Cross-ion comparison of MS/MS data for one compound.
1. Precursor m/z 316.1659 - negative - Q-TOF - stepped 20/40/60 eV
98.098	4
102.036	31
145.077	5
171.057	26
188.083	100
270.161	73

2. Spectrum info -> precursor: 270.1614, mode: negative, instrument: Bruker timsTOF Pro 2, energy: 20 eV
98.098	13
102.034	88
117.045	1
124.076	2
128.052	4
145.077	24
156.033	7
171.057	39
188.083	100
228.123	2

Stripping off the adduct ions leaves 271.1677 from 316.1659 as [M+HCOO]-, 271.1687 from 270.1614 as [M-H]-.
Q: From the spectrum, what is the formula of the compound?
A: C16H21N3O
Q: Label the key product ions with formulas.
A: from the [M-H]- precursor, 188.083 C10H10N3O-; 171.057 C10H7N2O-; 145.077 C9H9N2-; 102.034 C7H4N-; 98.098 C6H12N-
Q: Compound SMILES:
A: C=CCC(CC)NC(=O)NC(C)c1cccc(C#N)c1
